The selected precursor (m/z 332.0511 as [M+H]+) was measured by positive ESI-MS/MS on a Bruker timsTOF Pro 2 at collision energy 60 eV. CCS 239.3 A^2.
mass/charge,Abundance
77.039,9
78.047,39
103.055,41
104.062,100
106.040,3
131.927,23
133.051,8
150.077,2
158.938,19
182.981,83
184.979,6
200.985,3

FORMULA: C14H14BrN5
SMILES: Cc1cc(Br)ccc1CNc1ncnc2c1ncn2C
